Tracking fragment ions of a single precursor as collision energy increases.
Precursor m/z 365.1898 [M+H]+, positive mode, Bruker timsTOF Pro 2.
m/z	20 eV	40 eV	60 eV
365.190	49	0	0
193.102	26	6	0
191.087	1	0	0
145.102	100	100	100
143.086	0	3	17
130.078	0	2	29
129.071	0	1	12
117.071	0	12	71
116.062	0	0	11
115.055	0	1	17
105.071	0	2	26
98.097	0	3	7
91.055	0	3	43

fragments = 145.102 C11H13+; 143.086 C11H11+; 130.078 C10H10+; 129.071 C10H9+; 117.071 C9H9+; 116.062 C9H8+; 115.055 C9H7+; 105.071 C8H9+
formula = C19H28N2O3S
smiles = CC1(C(=O)N2CCC(CNS(C)(=O)=O)CC2)CCc2ccccc2C1
name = N-{[1-(2-methyl-1,2,3,4-tetrahydronaphthalene-2-carbonyl)piperidin-4-yl]methyl}methanesulfonamide
